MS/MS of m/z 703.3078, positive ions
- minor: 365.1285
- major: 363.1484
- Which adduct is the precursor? [2M+Na]+
- Molecule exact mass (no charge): 340.1587
- Composition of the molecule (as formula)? C20H21FN2O2
- Index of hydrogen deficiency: 11
- Instrument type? Bruker timsTOF Pro 2
- Which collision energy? 40 eV
- Collision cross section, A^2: 256.9
